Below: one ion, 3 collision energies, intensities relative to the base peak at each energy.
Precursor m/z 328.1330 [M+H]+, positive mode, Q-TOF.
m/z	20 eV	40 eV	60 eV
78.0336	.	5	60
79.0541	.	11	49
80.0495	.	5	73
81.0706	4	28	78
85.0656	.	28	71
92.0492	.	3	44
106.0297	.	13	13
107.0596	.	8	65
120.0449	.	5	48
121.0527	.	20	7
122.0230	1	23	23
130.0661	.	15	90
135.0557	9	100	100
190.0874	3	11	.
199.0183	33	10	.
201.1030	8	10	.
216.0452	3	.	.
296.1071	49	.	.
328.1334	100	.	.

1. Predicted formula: C14H21N3O4S
2. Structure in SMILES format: CNS(=O)(=O)c1ccc(C(=O)NC(C)C(OC)C2CC2)cn1
